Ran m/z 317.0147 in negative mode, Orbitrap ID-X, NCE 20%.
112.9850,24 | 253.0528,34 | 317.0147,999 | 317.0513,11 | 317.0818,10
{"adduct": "[M-H]-", "formula": "C15H11ClN2O2S", "precursor_ion": "C15H10ClN2O2S-", "smiles": "O=S(=O)(Nc1cccnc1)c1ccc(Cl)c2ccccc12"}
